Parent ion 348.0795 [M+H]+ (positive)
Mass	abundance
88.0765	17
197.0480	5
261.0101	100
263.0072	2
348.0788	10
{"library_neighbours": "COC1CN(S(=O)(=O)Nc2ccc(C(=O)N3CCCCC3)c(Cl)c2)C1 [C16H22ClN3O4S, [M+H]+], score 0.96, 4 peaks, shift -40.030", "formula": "C13H18ClN3O4S", "fragments": "261.0101 C9H10ClN2O3S+; 197.0480 C9H10ClN2O+; 88.0765 C4H10NO+", "groups": "amide; methoxy; aniline nitrogen; sulfonamide; benzene ring; aryl chloride", "name": "2-chloro-4-{[(3-methoxyazetidin-1-yl)sulfonyl]amino}-N,N-dimethylbenzamide", "smiles": "COC1CN(S(=O)(=O)Nc2ccc(C(=O)N(C)C)c(Cl)c2)C1", "instrument": "Bruker timsTOF Pro 2", "collision_energy": "20 eV"}
